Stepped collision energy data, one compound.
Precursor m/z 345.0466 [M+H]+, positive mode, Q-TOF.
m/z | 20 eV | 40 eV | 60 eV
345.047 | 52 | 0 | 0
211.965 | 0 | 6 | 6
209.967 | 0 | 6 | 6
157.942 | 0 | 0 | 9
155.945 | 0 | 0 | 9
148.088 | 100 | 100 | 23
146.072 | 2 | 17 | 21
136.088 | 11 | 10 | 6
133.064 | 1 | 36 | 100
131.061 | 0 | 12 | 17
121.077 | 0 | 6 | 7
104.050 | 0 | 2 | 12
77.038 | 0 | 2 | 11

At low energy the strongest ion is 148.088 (C8H10N3+), but at high energy 133.064 (C7H7N3+) outgrows it.
Fragments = 148.088 C8H10N3+; 146.072 C8H8N3+; 136.088 C7H10N3+; 133.064 C7H7N3+; 131.061 C8H7N2+; 104.050 C7H6N+
Formula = C14H13BrN6
Smiles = N#Cc1cc(Br)cnc1N1CCCC1c1ccc(N)nn1
